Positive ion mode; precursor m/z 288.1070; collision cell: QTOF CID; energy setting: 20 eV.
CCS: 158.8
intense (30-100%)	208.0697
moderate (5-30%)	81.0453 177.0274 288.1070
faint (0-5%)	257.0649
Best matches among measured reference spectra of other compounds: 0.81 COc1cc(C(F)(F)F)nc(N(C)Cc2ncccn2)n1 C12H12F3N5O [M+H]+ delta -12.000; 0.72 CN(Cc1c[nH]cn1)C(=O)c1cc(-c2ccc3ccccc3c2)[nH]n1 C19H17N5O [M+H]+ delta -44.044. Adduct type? [M+H]+. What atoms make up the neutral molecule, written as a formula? C11H12F3N5O. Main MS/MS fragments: 208.0697 C7H9F3N3O+, 177.0274 C6H4F3N2O+. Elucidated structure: CN(Cc1cc[nH]n1)C(=O)c1ccn(CC(F)(F)F)n1. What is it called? N-methyl-N-[(1H-pyrazol-3-yl)methyl]-1-(2,2,2-trifluoroethyl)-1H-pyrazole-3-carboxamide.
